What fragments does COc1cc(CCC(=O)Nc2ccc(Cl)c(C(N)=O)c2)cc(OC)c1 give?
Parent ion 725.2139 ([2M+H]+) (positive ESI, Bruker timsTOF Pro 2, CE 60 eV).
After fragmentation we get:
DOMINANT:
151.0757 [C9H11O2+] / 165.0924 [C10H13O2+] / 193.0872 [C11H13O3+]
MINOR:
135.0789 [C9H11O+] / 194.0962
Collision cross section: 245.5
